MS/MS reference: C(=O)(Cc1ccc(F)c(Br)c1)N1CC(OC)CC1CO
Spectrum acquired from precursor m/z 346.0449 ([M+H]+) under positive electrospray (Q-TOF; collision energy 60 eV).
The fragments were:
mass=186.9563, height=100 / mass=108.0377, height=29 / mass=82.0656, height=13 / mass=107.0297, height=13 / mass=100.0763, height=10
